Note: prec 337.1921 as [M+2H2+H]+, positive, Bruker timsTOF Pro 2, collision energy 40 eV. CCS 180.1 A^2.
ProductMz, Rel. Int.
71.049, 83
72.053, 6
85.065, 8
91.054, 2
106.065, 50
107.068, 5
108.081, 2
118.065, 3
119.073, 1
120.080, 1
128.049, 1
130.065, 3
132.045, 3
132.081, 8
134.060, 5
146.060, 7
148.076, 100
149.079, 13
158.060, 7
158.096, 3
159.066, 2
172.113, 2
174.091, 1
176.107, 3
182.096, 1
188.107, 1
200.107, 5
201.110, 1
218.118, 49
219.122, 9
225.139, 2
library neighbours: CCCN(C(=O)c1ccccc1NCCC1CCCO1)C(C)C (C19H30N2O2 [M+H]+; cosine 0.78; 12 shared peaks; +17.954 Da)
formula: C18H21FN2O3
fragments: 158.060 C10H8NO+, 148.076 C9H10NO+, 146.060 C9H8NO+, 134.060 C8H8NO+, 132.081 C9H10N+, 132.045 C8H6NO+, 118.065 C8H8N+, 106.065 C7H8N+
smiles: c1(C(C)NC(=O)NC(C)c2cccc(O)c2)ccc(OC)c(F)c1
name: 3-[1-(3-fluoro-4-methoxyphenyl)ethyl]-1-[(1S)-1-(3-hydroxyphenyl)ethyl]urea
